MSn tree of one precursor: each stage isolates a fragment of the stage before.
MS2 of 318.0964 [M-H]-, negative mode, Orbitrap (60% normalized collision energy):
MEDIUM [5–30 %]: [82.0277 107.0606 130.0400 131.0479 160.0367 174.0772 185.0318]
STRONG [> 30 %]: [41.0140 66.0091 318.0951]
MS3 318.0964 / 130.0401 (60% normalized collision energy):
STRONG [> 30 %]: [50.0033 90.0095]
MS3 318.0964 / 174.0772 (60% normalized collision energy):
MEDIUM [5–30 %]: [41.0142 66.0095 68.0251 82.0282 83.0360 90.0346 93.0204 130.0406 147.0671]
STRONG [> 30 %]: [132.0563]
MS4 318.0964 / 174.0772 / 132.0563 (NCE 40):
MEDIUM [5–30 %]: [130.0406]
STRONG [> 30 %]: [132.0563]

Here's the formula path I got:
C15H11F3N5-, minus C8H7F3N2 gives C7H4N3-
C15H11F3N5-, minus C7H3F3 gives C8H8N5-, minus CH2N2 gives C7H6N3-
{"formula": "C15H12F3N5", "smiles": "FC(F)(F)c1cccc(Nc2c3c(nc4ncnn24)CCC3)c1"}
